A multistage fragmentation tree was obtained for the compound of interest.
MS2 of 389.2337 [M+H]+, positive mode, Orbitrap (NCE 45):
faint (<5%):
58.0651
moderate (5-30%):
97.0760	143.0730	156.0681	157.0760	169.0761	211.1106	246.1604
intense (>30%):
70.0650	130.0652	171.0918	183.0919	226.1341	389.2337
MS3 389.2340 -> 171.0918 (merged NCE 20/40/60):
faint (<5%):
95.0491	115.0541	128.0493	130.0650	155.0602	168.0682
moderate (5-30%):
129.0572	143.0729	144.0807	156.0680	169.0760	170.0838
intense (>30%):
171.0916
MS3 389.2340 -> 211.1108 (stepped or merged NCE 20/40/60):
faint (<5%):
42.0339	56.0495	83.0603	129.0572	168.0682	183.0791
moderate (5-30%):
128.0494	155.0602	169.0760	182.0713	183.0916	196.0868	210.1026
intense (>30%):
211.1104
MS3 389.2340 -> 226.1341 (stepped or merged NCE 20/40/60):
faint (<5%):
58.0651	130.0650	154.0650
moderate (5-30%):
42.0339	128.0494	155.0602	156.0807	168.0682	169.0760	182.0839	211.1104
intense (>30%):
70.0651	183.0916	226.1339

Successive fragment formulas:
C24H29N4O+ -(C13H18N2O)-> C11H11N2+
C24H29N4O+ -(C10H13NO)-> C14H16N3+
Formula	C24H28N4O
Smiles	Cc1cc(C)c(NC(=O)CN2CCN(c3ccnc4ccccc34)CC2)c(C)c1
